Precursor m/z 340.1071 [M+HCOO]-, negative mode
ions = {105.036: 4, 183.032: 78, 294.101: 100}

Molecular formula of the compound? C14H18ClN3O2. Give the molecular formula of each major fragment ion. 294.101 C14H17ClN3O2-, 183.032 C8H8ClN2O-, 105.036 C7H5O-. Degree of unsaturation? 7. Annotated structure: c1cc(Cl)ccc1NCC(=O)N1CCCC(C(N)=O)C1. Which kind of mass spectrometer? Bruker timsTOF Pro 2. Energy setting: 20 eV. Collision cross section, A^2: 176.2.
